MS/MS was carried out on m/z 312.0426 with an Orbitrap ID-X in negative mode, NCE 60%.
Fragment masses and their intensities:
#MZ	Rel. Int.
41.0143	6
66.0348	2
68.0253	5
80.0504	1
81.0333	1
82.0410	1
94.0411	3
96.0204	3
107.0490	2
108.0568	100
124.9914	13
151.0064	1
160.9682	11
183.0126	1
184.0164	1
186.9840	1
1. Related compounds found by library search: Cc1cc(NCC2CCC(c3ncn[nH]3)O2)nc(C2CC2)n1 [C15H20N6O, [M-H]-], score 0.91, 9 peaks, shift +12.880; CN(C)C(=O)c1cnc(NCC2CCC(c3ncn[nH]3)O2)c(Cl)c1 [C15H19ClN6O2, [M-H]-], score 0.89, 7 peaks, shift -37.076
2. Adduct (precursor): [M-H]-
3. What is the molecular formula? C12H13Cl2N5O
4. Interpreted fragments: 160.9682 C5H3Cl2N2-; 124.9914 C5H2ClN2-; 108.0568 C5H6N3-; 68.0253 C2H2N3-
5. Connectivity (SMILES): Clc1cnc(NCC2CCC(c3ncn[nH]3)O2)c(Cl)c1
